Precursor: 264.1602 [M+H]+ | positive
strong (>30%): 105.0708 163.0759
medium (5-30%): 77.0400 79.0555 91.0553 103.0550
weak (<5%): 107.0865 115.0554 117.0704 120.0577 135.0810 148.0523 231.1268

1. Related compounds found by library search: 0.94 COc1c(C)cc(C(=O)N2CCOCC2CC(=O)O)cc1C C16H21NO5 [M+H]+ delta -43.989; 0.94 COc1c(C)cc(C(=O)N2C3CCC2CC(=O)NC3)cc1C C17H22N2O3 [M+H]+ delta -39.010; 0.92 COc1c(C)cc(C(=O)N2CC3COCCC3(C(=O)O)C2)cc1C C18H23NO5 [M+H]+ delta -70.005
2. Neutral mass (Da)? 263.1521
3. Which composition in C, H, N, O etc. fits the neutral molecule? C15H21NO3
4. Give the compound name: [1-(4-methoxy-3,5-dimethylbenzoyl)pyrrolidin-2-yl]methanol
5. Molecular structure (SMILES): C1CCN(C(=O)c2cc(C)c(OC)c(C)c2)C1CO
6. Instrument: Bruker timsTOF Pro 2
7. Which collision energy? 40 eV
8. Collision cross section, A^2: 164.8
